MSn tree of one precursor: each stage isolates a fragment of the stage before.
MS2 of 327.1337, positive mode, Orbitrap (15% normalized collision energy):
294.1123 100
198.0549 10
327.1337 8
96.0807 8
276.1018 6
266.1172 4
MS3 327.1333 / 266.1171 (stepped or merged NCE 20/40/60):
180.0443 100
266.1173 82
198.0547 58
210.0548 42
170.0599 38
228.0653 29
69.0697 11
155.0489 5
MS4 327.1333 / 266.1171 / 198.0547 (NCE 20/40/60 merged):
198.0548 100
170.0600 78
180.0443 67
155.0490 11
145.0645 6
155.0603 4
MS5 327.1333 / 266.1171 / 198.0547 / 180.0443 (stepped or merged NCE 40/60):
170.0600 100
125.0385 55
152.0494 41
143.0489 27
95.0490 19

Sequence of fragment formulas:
C18H19N2O4+, minus CH3NO2 gives C17H16NO2+, minus C5H8 gives C12H8NO2+, minus H2O gives C12H6NO+
What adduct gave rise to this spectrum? [M+H]+
Based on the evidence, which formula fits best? C18H18N2O4
Enter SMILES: C(CCCN1C(=O)c2cccc3cccc(c23)C1=O)CC(=O)NO
Which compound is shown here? scriptaid
